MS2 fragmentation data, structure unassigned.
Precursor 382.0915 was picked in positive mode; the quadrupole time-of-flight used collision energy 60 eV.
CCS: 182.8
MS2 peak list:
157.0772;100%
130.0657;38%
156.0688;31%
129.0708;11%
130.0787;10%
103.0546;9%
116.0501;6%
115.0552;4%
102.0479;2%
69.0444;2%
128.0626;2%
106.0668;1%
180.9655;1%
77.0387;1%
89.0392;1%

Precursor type [M+H]+; M(neutral) = 382.0915 - 1.0073 = 381.0842 Da.
The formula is C20H20BrN3 (+0.4 ppm, RDBE 12).
Can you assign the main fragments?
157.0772 C10H9N2+, loss of C10H12BrN
156.0688 C10H8N2+, loss of C10H13BrN
130.0787 C10H10+, loss of C10H11BrN3
129.0708 C10H9+, loss of C10H12BrN3
116.0501 C8H6N+, loss of C12H15BrN2
115.0552 C9H7+, loss of C11H14BrN3
103.0546 C8H7+, loss of C12H14BrN3
Observed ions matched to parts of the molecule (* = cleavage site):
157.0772 *C(c1ccccc1)c1ncc[nH]1
156.0688 *C(c1ccccc1)c1ncc[nH]1
130.0787 *CC1(c2cccc(*)c2)CC1
129.0708 *CC1(c2cccc(*)c2)CC1
The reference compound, Brc1cccc(C2(CNC(c3ccccc3)c3ncc[nH]3)CC2)c1, has the formula C20H20BrN3.
